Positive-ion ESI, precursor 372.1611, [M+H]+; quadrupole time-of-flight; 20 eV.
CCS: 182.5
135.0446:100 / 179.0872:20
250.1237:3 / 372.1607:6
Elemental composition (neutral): C21H22FNO4
Fragment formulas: 179.0872 C11H12FO+, 135.0446 C8H7O2+
Any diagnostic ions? 135.0446 = methylenedioxybenzyl or methoxybenzoyl
Can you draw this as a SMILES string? CN(Cc1ccc2c(c1)OCO2)C(=O)C1(c2cccc(F)c2)CCOCC1
